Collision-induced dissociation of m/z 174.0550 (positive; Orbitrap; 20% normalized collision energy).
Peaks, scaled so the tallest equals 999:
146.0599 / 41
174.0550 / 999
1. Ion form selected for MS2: [M+H]+
2. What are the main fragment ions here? 146.0599 C9H8NO+
3. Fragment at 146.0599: C9H8NO+
4. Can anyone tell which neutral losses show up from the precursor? CO (carbon monoxide) to 146.0599
5. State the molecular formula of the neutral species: C10H7NO2
6. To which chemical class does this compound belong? Organoheterocyclic compounds / Quinolines and derivatives
7. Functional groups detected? carboxylic acid, benzene ring, pyridine
8. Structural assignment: c1nc2ccccc2cc1C(=O)O
9. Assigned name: Quinoline-3-carboxylic acid
10. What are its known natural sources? Portulaca oleracea
